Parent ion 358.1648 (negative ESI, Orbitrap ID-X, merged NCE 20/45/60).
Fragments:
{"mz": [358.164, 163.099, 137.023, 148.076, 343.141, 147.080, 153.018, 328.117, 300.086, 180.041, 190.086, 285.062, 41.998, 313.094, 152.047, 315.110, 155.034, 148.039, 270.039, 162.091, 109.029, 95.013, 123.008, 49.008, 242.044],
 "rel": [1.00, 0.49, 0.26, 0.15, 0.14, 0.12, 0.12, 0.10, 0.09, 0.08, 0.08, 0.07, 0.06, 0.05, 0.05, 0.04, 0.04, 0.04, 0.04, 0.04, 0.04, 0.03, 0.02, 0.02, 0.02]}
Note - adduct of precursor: [M-H]-
Neutral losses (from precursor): CH3 (a methyl radical) to 343.141
Formula: C20H25NO5
Inferred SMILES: COc1cc(C(=O)Nc2cc(C)c(O)cc2C(C)C)cc(OC)c1OC
